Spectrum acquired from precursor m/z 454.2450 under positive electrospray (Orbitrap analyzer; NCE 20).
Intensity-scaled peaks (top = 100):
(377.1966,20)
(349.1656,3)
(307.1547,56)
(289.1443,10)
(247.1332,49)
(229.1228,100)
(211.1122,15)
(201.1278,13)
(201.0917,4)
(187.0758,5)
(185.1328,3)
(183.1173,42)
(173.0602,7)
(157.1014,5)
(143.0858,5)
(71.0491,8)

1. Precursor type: [M+NH4]+
2. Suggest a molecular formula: C23H32O8
3. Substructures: ester; lactone
4. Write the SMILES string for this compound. C=C1C(=O)OC2CC(COC(=O)C(C)C)=C(C(C)CCCOC(C)=O)C(OC(C)=O)C12
5. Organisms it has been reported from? Eriophyllum lanatum
